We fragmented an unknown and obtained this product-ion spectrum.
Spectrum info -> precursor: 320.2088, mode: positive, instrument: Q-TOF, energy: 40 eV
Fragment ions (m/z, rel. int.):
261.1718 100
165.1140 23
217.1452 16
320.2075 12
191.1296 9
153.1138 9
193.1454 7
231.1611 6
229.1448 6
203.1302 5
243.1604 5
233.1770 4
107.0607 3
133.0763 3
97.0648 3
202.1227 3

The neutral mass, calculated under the [M+H]+ assumption, is 320.2088 - 1.0073 = 319.2015 Da.
A 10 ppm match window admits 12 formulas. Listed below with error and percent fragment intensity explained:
C16H25N5O2 +2.2 ppm, 100%
C14H30N3O3P -3.0 ppm, 95%
C15H30ClN3O2 -3.5 ppm, 95%
C15H29NO6 +6.4 ppm, 95%
Evidence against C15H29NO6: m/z 107.0607 is matched only by C6H7N2+ from C16H25N5O2.
Taking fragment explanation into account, C16H25N5O2 ranks highest (+2.2 ppm; RDBE 7).
The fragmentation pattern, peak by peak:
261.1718 C14H21N4O+, loss of C2H5NO
231.1611 C13H19N4+, loss of C3H7NO2
217.1452 C12H17N4+, loss of C4H9NO2
193.1454 C10H17N4+, loss of C6H9NO2
191.1296 C10H15N4+, loss of C6H11NO2
165.1140 C8H13N4+, loss of C8H13NO2
153.1138 C7H13N4+, loss of C9H13NO2
Fragments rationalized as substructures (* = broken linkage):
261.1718 *C12CCOCC1CN(c1nnc(CC)c(CC)n1)C2
153.1138 *N(*)c1nnc(CC)c(CC)n1
In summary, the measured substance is CCc1nnc(N2CC3COCCC3(C(=O)NC)C2)nc1CC, of composition C16H25N5O2.
